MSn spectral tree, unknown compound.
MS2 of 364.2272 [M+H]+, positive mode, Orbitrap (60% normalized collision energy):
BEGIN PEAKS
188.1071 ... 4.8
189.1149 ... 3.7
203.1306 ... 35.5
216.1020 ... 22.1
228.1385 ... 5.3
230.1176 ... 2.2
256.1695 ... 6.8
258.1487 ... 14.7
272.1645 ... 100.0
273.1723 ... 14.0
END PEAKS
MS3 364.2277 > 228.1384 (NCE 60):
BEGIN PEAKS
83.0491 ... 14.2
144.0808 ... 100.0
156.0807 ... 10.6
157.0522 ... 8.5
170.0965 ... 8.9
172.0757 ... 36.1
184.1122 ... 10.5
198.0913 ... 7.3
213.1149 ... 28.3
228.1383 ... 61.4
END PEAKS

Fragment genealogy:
C24H30NO2+ -(C9H12O)-> C15H18NO+
Q: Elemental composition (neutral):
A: C24H29NO2
Q: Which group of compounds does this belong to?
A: Quinolines and derivatives / Benzoquinolines
Q: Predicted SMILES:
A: CC1(C)CC(=O)C2=C(C1)NC1=C(C(=O)CC(C)(C)C1)C2Cc1ccccc1
Q: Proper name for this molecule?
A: 9-Benzyl-3,3,6,6-tetramethyl-3,4,6,7,9,10-hexahydro-1,8(2H,5H)-acridinedione
